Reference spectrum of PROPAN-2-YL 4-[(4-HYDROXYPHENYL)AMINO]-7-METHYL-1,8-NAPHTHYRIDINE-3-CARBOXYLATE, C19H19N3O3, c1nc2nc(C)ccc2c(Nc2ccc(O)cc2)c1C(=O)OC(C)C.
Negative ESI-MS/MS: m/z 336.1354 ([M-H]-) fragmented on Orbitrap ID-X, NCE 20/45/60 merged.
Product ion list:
220.0873 = 3 (C14H10N3-); 247.0745 = 12; 248.0823 = 68 (C15H10N3O-); 249.0900 = 12; 250.0978 = 44 (C15H12N3O-); 275.0694 = 8; 276.0772 = 14 (C16H10N3O2-); 293.0798 = 5 (C16H11N3O3-); 294.0876 = 2 (C16H12N3O3-); 336.1345 = 100 (C19H18N3O3-)
